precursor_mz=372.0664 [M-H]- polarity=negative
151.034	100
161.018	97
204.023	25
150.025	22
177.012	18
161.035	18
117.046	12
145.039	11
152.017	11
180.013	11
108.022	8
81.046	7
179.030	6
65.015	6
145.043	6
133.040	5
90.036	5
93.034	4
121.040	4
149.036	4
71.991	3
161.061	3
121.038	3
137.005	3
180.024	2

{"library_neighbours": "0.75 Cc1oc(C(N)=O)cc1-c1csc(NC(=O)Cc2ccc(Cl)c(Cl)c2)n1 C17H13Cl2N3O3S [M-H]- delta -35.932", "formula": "C17H15N3O5S", "fragments": "204.023 C9H6N3OS-, 179.030 C8H7N2OS-, 177.012 C8H5N2OS-, 161.018 C8H5N2S-, 151.034 C7H7N2S-, 93.034 C6H5O-, 90.036 C6H4N-", "groups": "amide, phenol, methoxy, benzene ring, furan, thiazole", "smiles": "COc1ccc(C(=O)Nc2nc(-c3cc(C(N)=O)oc3C)cs2)c(O)c1", "instrument": "Bruker timsTOF Pro 2", "collision_energy": "60 eV", "ccs": "192.8"}
